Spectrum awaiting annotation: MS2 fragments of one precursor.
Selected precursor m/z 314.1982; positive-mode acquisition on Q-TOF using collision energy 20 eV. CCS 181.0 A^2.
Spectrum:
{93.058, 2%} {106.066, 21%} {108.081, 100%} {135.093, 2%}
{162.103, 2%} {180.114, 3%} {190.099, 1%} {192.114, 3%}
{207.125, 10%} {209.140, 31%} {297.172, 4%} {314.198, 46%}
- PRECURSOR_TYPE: [M+H]+
- What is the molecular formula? C17H23N5O
- Any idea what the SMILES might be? Cc1ncccc1CN1CC(C(N)=O)C(c2cnn(C)c2C)C1
